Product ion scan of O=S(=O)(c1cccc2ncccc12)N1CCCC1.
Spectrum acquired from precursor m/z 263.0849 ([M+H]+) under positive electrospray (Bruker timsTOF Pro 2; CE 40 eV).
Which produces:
# dominant (30-100%)
129.058 [C9H7N+] 130.065 [C9H8N+]
# intermediate (5-30%)
146.061
# minor (0-5%)
102.047 103.054 128.050 [C9H6N+] 194.028 [C9H8NO2S+]
